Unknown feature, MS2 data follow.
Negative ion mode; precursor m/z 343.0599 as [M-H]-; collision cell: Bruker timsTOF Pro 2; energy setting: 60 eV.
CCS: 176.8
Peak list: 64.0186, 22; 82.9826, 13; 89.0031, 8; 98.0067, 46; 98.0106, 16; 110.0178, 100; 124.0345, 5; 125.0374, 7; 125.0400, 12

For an [M-H]- ion, the uncharged species has mass 343.0599 + 1.0073 = 344.0672 Da.
Elemental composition C14H17FN2O3S2 (+2.1 ppm, RDBE 7), picked from 117 formulas within 10 ppm.
Fragments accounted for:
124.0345 C7H8S-, loss of C7H8FN2O3S
110.0178 C6H3FO-, loss of C8H13N2O2S2
98.0067 C4H4NS-, loss of C10H12FNO3S
89.0031 C6HO-, loss of C8H15FN2O2S2
Likely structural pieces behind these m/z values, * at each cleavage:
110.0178 *Oc1cc(*)ccc1F
98.0067 *c1ncc(C)s1
Name: 4-fluoro-3-methoxy-N-[2-(5-methyl-1,3-thiazol-2-yl)propan-2-yl]benzene-1-sulfonamide; Formula: C14H17FN2O3S2; SMILES: COc1cc(S(=O)(=O)NC(C)(C)c2ncc(C)s2)ccc1F
